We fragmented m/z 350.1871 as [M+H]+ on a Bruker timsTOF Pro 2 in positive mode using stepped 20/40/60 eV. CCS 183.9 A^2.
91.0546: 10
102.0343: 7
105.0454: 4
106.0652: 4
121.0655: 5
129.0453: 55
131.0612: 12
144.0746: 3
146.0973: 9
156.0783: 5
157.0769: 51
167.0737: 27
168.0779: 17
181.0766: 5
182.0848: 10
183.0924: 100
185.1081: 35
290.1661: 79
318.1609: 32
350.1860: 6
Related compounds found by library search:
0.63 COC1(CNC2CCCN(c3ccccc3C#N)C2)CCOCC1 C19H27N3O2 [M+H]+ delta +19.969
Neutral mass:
349.1790
What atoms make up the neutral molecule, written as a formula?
C21H23N3O2
Formula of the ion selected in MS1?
C21H24N3O2+
Note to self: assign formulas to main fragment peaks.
290.1661 C19H20N3+, 185.1081 C12H13N2+, 183.0924 C12H11N2+, 157.0769 C10H9N2+, 129.0453 C8H5N2+
Groups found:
amide; methoxy; aniline nitrogen; nitrile; benzene ring; piperidine
Give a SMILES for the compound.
COC(C(=O)NC1CCN(c2ccccc2C#N)CC1)c1ccccc1
